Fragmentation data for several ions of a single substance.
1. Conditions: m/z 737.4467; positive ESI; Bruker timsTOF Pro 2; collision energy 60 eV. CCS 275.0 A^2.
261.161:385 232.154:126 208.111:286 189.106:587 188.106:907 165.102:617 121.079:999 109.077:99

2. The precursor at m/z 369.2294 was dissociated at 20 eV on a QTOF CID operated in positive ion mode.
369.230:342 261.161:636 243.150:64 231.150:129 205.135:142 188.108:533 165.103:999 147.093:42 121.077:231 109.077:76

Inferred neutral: 368.2197 from 737.4467 as [2M+H]+, 368.2221 from 369.2294 as [M+H]+
Question: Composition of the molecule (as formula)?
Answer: C21H28N4O2
Question: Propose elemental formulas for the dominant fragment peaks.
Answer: from the [M+H]+ precursor, 261.161 C15H21N2O2+; 205.135 C12H17N2O+; 188.108 C12H14NO+; 165.103 C9H13N2O+; 121.077 C7H9N2+
Question: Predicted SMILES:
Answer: Cn1nccc1C1CC(NC(=O)N2CCCc3ccccc3CC2)CCO1
